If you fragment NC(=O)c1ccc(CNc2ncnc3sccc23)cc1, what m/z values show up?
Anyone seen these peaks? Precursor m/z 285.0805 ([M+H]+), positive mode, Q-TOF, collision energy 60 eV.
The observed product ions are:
over 30%: 106.065 [C7H8N+]. 5 to 30%: 77.039 [C6H5+]; 79.054 [C6H7+]. up to 5%: 80.049; 89.039 [C7H5+]; 90.046 [C7H6+].
CCS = 172.1
